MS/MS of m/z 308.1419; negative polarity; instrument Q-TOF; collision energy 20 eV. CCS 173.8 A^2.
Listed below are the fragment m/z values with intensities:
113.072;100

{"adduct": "[M-H]-", "formula": "C15H20FN3O3", "smiles": "COc1ccc(C(C)NC(=O)N2CCC(C(N)=O)C2)cc1F"}
